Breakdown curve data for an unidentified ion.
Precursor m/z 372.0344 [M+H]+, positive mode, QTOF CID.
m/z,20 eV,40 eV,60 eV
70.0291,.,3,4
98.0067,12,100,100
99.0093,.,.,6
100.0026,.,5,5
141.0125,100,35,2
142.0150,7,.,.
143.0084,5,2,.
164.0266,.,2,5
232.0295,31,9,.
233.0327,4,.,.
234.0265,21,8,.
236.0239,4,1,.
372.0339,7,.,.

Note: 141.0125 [C5H5N2OS+] is the top peak at low CE, replaced by 98.0067 [C4H4NS+] once the energy is high.
Suggest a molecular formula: C15H15Cl2N3O2S. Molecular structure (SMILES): O=C(NCc1nccs1)N1CCOC(c2ccc(Cl)c(Cl)c2)C1.
